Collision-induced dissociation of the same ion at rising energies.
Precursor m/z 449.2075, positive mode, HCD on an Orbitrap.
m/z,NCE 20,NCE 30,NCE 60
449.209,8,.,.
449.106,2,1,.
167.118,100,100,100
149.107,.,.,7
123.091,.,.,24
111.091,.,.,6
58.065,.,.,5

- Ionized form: [M+H]+
- Exercise: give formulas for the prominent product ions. 167.118 C9H15N2O+, 123.091 C7H11N2+
- Neutral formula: C26H28N2O5
- Write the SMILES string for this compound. Cc1cc(C)cc(Oc2coc3cc(OCC(O)Cn4nc(C)c(C)c4C)ccc3c2=O)c1
